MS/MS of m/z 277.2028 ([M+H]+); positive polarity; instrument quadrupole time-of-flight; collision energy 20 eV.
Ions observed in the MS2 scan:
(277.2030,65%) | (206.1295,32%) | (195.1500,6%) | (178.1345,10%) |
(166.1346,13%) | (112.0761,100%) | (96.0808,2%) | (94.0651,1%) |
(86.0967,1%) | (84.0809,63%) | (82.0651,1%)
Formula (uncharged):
C15H24N4O
Enter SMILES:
Cc1cnn(CC2CCCN2C(=O)CN(C)C2CC2)c1
Identified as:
2-[cyclopropyl(methyl)amino]-1-{2-[(4-methyl-1H-pyrazol-1-yl)methyl]pyrrolidin-1-yl}ethan-1-one
